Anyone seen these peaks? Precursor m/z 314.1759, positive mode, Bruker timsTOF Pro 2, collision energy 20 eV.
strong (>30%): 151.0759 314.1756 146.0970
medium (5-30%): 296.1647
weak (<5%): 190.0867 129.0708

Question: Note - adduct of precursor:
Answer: [M+H]+
Question: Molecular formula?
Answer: C19H23NO3
Question: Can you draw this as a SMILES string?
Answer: C1(CO)c2ccccc2CCN1C(=O)c1cc(C(C)C)oc1C
